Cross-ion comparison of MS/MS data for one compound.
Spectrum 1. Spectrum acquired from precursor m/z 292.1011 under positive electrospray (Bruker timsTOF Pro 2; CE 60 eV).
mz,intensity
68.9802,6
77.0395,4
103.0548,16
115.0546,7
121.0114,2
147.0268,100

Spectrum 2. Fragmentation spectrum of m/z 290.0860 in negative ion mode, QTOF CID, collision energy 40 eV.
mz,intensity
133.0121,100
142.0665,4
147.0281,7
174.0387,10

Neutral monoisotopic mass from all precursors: 291.0938 from 292.1011 as [M+H]+; 291.0933 from 290.0860 as [M-H]-.
Formula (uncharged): C15H17NO3S. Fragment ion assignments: from the [M+H]+ precursor, 147.0268 C9H7S+, 77.0395 C6H5+. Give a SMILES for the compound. COC1(C(=O)O)CCN(Cc2csc3ccccc23)C1.
